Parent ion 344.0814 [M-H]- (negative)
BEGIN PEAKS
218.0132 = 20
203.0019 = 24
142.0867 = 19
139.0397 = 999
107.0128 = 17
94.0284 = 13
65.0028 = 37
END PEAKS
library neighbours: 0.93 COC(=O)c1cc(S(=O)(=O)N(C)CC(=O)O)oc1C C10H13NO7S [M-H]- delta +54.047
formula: C14H19NO7S
fragments: 139.0397 C7H7O3-; 65.0028 C4HO-
groups: carboxylic acid, ester, methoxy, sulfonamide, piperidine, furan
smiles: COC(=O)c1cc(S(=O)(=O)N2CCCCC2(C)C(=O)O)oc1C
instrument: Bruker timsTOF Pro 2
collision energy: 40 eV
ccs: 177.7
